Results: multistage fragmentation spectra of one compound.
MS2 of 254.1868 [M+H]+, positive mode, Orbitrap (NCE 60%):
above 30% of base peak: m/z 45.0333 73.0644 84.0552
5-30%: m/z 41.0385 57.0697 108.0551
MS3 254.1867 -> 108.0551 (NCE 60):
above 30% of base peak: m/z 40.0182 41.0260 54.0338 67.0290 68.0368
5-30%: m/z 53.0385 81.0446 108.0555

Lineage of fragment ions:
C13H24N3O2+ -(C8H18O2)-> C5H6N3+
Candidate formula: C13H23N3O2. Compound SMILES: COCC(C)n1ccc(NC(=O)CC(C)(C)C)n1.
